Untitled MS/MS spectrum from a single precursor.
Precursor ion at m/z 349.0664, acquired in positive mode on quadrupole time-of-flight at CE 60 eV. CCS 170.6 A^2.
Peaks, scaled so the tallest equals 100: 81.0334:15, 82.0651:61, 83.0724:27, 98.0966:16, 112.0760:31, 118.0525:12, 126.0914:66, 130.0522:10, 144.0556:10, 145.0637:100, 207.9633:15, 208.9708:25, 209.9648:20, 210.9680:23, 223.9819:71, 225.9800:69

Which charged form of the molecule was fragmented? [M+H]+
Formula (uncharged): C15H17BrN4O
Substructure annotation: lactam; aniline nitrogen; pyridine; aryl bromide
Connectivity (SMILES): CN1CCC(CNc2ccnc3cc(Br)cnc23)CC1=O
Compound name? 4-{[(7-bromo-1,5-naphthyridin-4-yl)amino]methyl}-1-methylpiperidin-2-one
